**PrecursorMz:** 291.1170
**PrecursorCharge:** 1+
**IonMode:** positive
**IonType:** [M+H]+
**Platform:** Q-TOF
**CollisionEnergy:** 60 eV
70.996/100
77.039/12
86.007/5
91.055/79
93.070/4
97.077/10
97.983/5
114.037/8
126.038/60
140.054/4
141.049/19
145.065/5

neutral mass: 290.1089
precursor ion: C15H19N2O2S+
fragments: 141.049 C6H9N2S+, 126.038 C6H8NS+, 114.037 C5H8NS+, 91.055 C7H7+, 77.039 C6H5+
diagnostic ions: 77.039 = phenyl
formula: C15H18N2O2S
rdbe: 8
groups: amide, benzene ring, thiazole
smiles: CCc1nc(CNC(=O)COc2ccc(C)cc2)cs1
